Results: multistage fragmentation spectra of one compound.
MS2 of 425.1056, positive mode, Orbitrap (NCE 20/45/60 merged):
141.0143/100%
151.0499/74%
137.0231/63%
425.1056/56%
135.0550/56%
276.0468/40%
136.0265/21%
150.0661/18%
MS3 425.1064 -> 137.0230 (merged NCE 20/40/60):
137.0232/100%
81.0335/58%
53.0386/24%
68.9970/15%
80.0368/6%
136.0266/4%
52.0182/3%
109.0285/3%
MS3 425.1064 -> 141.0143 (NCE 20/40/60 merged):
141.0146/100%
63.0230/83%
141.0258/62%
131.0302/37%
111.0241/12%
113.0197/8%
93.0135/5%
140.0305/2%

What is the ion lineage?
C21H15F2N4O4+ -(C14H12N4O3)-> C7H3F2O+
Adduct	[M+H]+
Formula	C21H14F2N4O4
Smiles	COc1ccc(-c2noc(-c3ccc(NC(=O)c4cc(F)cc(F)c4)cc3O)n2)cn1
